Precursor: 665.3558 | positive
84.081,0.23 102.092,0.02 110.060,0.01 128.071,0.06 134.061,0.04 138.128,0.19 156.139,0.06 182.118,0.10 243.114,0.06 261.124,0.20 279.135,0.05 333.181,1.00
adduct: [2M+H]+
formula: C18H24N2O4
smiles: O=C(O)c1cccc(CNC(=O)N2CCC(OC3CCC3)CC2)c1
instrument: Bruker timsTOF Pro 2
collision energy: 20/40/60 eV combined
ccs: 263.6
